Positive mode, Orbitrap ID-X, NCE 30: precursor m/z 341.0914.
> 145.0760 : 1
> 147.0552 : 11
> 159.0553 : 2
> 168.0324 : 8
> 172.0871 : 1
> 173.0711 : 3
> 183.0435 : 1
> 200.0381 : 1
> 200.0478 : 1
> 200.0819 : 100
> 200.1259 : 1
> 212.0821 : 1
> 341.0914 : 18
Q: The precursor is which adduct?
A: [M+H]+
Q: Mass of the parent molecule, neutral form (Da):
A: 340.0839
Q: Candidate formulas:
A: C9H12F4N8S (-0.2 ppm), C16H13ClN6O (+0.5 ppm), C19H14F2N2S (-1.3 ppm), C9H20F3N2O4PS (+2.3 ppm), C14H17FN4OS2 (+3.9 ppm); 50 CHNOPSFCl formulas within 5 ppm
Q: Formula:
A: C16H13ClN6O
Q: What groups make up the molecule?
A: pyridine, pyrimidine, aryl chloride
Q: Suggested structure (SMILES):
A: C1C(n2nc(-c3ccncc3)ccc2=O)CN1c1ncc(Cl)cn1
